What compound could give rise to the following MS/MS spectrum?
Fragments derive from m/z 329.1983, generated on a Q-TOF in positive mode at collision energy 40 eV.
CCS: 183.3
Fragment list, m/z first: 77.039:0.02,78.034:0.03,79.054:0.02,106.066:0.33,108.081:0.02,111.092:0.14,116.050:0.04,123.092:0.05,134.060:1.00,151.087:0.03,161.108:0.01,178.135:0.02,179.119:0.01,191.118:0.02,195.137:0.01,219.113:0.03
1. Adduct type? [M+H]+
2. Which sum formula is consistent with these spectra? C18H24N4O2
3. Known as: 3-ethyl-N-[(2R,3S)-2-(1,3,5-trimethyl-1H-pyrazol-4-yl)oxolan-3-yl]pyridine-4-carboxamide
4. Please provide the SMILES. CCc1cnccc1C(=O)NC1CCOC1c1c(C)nn(C)c1C
